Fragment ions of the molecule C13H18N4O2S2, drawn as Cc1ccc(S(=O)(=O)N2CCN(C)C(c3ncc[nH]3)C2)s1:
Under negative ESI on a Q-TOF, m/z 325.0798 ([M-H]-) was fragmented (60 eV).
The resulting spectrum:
[77.9656]=20,[80.0385]=22,[93.0454]=16,[97.0121]=94,[106.0406]=7,[107.0498]=66,[110.0714]=4,[122.0728]=31,[136.0855]=2,[138.9649]=2,[165.1147]=100,[175.9829]=4
Collision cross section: 171.7
